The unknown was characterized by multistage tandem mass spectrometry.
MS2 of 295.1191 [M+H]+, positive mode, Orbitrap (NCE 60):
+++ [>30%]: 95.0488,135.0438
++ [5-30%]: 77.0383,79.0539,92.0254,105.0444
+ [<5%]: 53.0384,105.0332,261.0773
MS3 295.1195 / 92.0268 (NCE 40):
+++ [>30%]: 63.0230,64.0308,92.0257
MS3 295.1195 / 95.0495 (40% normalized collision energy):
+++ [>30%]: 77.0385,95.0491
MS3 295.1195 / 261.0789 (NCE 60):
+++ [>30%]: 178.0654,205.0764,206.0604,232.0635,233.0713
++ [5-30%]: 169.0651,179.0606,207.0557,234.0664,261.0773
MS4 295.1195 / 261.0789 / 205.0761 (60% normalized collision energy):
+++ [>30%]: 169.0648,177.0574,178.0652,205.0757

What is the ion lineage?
C16H15N4O2+, minus C10H8N4O gives C6H7O+
C16H15N4O2+, minus CH6O gives C15H9N4O+, minus CN2O gives C14H9N2+
Q: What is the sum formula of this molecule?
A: C16H14N4O2
Q: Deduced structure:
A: COc1ccccc1C(=O)Nc1cn[nH]c1-c1ccccn1
